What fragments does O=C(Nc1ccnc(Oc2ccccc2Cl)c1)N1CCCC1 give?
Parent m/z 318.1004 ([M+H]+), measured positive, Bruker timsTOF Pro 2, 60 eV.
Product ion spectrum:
(76.0188,105) "C5H2N+"
(91.0295,430) "C5H3N2+"
(111.0004,160) "C6H4Cl+"
(119.0251,999)
(137.0360,164)
(141.0585,88) "C10H7N+"
(155.0615,119)
(158.0482,93)
(183.0561,110) "C11H7N2O+"
(184.0644,189)
(211.0515,934)
(247.0280,206) "C12H8ClN2O2+"
CCS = 175.0
